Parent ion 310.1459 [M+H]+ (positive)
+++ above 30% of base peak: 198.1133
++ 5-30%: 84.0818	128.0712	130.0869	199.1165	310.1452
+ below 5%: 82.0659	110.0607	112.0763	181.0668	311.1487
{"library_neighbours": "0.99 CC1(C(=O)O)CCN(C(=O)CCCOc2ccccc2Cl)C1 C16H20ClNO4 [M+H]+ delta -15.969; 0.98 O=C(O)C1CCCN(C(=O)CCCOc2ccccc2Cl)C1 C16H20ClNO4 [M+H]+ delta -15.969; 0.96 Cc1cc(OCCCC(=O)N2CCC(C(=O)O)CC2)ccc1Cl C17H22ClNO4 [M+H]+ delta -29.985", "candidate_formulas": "C16H20FNO4 (+3.2 ppm), C12H25ClN3O2P (+4.3 ppm), C14H17F2N5O (-4.8 ppm), C9H23N7OS2 (-6.2 ppm), C7H19F4N7S (+8.9 ppm); 28 CHNOPSFCl formulas within 10 ppm", "formula": "C16H20FNO4", "fragments": "130.0869 C6H12NO2+, 128.0712 C6H10NO2+, 112.0763 C6H10NO+, 84.0818 C5H10N+", "smiles": "CC1(C(=O)O)CCN(C(=O)CCCOc2ccc(F)cc2)C1", "name": "1-[4-(4-fluorophenoxy)butanoyl]-3-methylpyrrolidine-3-carboxylic acid", "instrument": "Bruker timsTOF Pro 2", "collision_energy": "20/40/60 eV combined", "ccs": "174.1"}
